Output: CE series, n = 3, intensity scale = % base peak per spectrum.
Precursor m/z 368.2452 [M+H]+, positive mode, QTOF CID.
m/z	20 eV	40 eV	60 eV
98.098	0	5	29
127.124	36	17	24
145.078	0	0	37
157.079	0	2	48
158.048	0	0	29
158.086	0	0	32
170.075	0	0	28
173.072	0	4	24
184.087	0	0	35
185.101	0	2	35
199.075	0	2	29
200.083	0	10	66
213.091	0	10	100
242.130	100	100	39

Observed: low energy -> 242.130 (C14H16N3O+) base peak; high energy -> 213.091 (C12H11N3O+) base peak.
FORMULA	C21H29N5O
SMILES	C(C)Cc1c(NC(=O)N2CCN(C3CC3)CC2)cnn1-c1cccc(C)c1
NAME	4-cyclopropyl-N-[1-(3-methylphenyl)-5-propyl-1H-pyrazol-4-yl]piperazine-1-carboxamide
